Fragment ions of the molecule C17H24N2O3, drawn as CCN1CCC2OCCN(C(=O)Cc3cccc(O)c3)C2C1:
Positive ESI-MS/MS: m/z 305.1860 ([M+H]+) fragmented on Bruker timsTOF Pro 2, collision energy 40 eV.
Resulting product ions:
82.0656  81 | 84.0814  52 | 98.0970  152 | 100.0763  98 | 107.0499  999 | 110.0970  632 | 112.1128  64 | 114.0919  164 | 134.0608  65 | 171.1500  277 | 178.0872  435 | 305.1869  133
